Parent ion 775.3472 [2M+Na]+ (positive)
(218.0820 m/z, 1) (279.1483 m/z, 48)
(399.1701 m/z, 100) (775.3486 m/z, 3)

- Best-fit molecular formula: C23H24N2O3
- Fragment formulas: 279.1483 C18H19N2O+
- Structure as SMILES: O=C(C1CCCN1C(=O)c1ccccc1O)N1CC2(CCC2)c2ccccc21
- Instrument: Bruker timsTOF Pro 2
- Energy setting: 20/40/60 eV combined
- Collision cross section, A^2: 274.9
